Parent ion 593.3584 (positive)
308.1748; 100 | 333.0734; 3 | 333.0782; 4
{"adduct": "[2M+Na]+", "formula": "C17H23N3O", "groups": "amide, pyridine", "smiles": "CN(C)c1ncccc1C(=O)N1CC2(CCC2)C1C1CC1", "instrument": "Bruker timsTOF Pro 2", "collision_energy": "stepped 20/40/60 eV", "ccs": "249.1"}
